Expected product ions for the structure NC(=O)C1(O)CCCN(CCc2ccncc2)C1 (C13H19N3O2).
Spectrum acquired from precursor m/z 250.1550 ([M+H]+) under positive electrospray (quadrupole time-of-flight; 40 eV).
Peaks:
strong (>30%): 139.0874 112.0766 106.0660 157.0981
medium (5-30%): 82.0662 110.0611 96.0814 100.0769
Collision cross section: 155.8
